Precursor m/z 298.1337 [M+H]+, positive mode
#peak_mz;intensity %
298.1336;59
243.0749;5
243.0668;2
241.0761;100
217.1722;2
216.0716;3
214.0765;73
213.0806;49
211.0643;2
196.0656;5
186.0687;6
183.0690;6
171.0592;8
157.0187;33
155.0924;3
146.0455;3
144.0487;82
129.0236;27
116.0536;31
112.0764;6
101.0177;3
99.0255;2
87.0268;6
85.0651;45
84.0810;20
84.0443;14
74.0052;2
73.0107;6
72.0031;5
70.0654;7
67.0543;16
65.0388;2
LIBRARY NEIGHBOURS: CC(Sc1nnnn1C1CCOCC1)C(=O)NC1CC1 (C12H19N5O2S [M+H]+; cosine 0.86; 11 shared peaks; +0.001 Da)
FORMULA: C12H19N5O2S
NAME: 2-{[1-(oxan-4-yl)-1H-1,2,3,4-tetrazol-5-yl]sulfanyl}-N-(prop-2-en-1-yl)propanamide
SMILES: S(c1nnnn1C1CCOCC1)C(C)C(=O)NCC=C
INSTRUMENT: Bruker timsTOF Pro 2
COLLISION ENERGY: 20/40/60 eV combined
CCS: 169.1
